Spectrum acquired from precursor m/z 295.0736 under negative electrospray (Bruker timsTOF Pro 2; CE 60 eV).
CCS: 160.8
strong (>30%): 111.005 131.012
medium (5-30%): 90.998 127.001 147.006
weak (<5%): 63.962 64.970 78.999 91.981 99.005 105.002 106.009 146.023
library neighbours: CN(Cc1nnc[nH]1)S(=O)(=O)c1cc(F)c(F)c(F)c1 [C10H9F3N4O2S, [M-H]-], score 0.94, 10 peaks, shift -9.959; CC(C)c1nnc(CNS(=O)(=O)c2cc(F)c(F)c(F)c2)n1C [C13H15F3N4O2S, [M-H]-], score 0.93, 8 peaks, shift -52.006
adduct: [M-H]-
candidate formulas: C11H15F3N2O2S (+0.8 ppm), C14H17FN2S2 (-2.8 ppm), C10H13N6O3P (+7.4 ppm); 50 CHNOPSFCl formulas within 10 ppm
formula: C11H15F3N2O2S
fragments: 131.012 C6H2F3-, 111.005 C6HF2-, 90.998 C6F-
rdbe: 4
smiles: CCCC(N)CNS(=O)(=O)c1cc(F)c(F)c(F)c1
